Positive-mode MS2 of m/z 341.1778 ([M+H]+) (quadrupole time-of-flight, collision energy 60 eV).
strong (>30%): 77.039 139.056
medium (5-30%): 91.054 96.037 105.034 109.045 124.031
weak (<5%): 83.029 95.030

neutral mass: 340.1699
diagnostic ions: 109.045 = fluorobenzyl, 91.054 = benzyl/tropylium, 77.039 = phenyl
formula: C19H21FN4O
name: 6-(4-{[(3-fluoro-4-methoxyphenyl)methyl]amino}piperidin-1-yl)pyridine-3-carbonitrile
smiles: COc1ccc(CNC2CCN(c3ccc(C#N)cn3)CC2)cc1F
